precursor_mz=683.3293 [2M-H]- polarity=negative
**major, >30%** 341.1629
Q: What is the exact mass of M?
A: 342.1692
Q: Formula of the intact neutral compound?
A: C18H22N4O3
Q: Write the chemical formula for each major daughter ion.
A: 341.1629 C18H21N4O3-
Q: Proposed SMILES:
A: Cc1n[nH]cc1CNC(=O)N1CCC(c2ccccc2C(=O)O)CC1
Q: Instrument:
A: Bruker timsTOF Pro 2
Q: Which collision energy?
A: 20 eV
Q: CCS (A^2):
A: 249.8
